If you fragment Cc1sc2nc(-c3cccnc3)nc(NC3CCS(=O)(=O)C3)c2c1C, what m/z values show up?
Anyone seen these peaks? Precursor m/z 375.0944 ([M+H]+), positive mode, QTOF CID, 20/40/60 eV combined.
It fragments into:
78.0341 : 0.128 <C5H4N+>
119.0165 : 0.040 <C4H7O2S+>
204.0597 : 0.045 <C10H10N3S+>
240.0595 : 0.399 <C13H10N3S+>
257.0860 : 0.247 <C13H13N4S+>
281.0858 : 0.068 <C15H13N4S+>
283.1018 : 0.390 <C15H15N4S+>
375.0954 : 1.000 <C17H19N4O2S2+>
